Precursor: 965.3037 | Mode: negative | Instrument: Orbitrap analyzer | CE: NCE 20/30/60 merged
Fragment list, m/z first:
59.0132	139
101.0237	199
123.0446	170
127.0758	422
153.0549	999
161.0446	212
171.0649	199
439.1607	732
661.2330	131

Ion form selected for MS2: [M+Cl]-. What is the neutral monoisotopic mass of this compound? 930.3369. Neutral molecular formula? C42H58O23. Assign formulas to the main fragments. 171.0649 C8H11O4-, 161.0446 C6H9O5-, 101.0237 C4H5O3-, 59.0132 C2H3O2-. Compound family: Organic oxygen compounds / Organooxygen compounds. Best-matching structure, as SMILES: CC(=O)OCC1OC(OC(CC(=O)OCc2ccc(OC3OC(CO)C(O)C(O)C3O)cc2)(CC(C)C)C(=O)OCc2ccc(OC3OC(CO)C(O)C(O)C3O)cc2)C(O)C(O)C1O. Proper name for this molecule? Gymnoside III. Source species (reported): Gymnadenia conopsea.
